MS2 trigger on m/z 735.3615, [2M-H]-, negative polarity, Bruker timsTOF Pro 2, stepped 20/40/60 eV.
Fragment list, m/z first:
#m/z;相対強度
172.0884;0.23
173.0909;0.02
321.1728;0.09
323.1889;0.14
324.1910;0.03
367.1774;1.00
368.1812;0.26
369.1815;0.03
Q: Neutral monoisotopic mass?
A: 368.1848
Q: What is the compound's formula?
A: C20H24N4O3
Q: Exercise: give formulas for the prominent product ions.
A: 367.1774 C20H23N4O3-, 323.1889 C19H23N4O-, 321.1728 C19H21N4O-, 172.0884 C10H10N3-
Q: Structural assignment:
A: c1(C(=O)N2C(C(=O)O)CC3CCCCC32)ccc(-n2nc(C)nc2C)cc1
Q: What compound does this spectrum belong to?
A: 1-[4-(3,5-dimethyl-1H-1,2,4-triazol-1-yl)benzoyl]-octahydro-1H-indole-2-carboxylic acid
